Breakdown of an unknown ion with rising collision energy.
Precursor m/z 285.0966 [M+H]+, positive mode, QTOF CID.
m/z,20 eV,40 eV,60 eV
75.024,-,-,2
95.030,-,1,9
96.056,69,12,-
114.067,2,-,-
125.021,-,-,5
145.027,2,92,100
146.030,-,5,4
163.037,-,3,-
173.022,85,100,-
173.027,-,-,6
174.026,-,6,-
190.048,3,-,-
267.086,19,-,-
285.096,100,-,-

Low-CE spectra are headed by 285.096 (C12H12F3N4O+); high-CE spectra are headed by 145.027 (C7H4F3+).
Interpreted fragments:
267.086 C12H10F3N4+; 173.022 C8H4F3O+; 145.027 C7H4F3+
Predicted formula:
C12H11F3N4O
Q: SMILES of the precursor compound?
Cc1nc(CNC(=O)c2ccc(C(F)(F)F)cc2)n[nH]1
